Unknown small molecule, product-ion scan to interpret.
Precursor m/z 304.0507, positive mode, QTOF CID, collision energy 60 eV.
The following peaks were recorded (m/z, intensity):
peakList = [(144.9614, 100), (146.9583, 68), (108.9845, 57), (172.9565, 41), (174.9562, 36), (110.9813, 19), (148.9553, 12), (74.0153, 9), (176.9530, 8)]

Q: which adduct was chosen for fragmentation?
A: [M+H]+
Q: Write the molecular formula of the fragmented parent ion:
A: C13H16Cl2NO3+
Q: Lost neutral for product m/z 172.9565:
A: C6H13NO2
Q: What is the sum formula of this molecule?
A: C13H15Cl2NO3
Q: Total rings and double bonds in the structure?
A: 6
Q: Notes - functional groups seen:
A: ester, amide, methoxy, benzene ring, aryl chloride
Q: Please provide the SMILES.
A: COC(=O)C(NC(=O)c1ccc(Cl)cc1Cl)C(C)C
